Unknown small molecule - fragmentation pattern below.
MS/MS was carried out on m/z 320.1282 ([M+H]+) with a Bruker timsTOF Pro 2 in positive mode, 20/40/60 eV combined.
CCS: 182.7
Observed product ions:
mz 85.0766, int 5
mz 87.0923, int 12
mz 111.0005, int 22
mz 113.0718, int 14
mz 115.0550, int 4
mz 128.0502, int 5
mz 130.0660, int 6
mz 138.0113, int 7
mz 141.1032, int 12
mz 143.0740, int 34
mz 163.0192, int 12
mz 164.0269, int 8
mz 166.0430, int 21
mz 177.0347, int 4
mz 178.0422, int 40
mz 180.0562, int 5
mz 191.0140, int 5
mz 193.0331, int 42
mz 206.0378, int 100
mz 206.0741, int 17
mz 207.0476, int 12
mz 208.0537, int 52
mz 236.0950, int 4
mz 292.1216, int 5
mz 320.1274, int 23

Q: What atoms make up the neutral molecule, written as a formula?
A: C15H18ClN5O
Q: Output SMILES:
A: CCc1c(C(=O)N2CCNCC2)nnn1-c1cccc(Cl)c1
